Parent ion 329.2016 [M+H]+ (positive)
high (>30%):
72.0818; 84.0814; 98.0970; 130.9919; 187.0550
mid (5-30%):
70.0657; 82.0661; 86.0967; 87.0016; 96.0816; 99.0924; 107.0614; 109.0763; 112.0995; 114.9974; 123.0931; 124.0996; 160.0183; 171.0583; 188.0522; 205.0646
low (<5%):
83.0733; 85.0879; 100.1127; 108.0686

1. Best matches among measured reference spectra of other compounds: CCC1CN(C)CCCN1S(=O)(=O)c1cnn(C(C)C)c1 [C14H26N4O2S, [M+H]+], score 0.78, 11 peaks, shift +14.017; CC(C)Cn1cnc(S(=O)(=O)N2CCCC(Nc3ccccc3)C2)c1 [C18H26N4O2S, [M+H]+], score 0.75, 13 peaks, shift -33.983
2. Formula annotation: C15H28N4O2S
3. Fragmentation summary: 130.9919 C3H3N2O2S+; 114.9974 C3H3N2OS+; 98.0970 C6H12N+; 96.0816 C6H10N+; 84.0814 C5H10N+; 82.0661 C5H8N+; 72.0818 C4H10N+; 70.0657 C4H8N+
4. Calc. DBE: 4
5. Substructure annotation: tertiary amine, sulfonamide, imidazole
6. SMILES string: CCC1CN(C)CCCN1S(=O)(=O)c1cn(CC(C)C)cn1
7. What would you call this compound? 2-ethyl-4-methyl-1-{[1-(2-methylpropyl)-1H-imidazol-4-yl]sulfonyl}-1,4-diazepane
8. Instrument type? Bruker timsTOF Pro 2
9. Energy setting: 60 eV
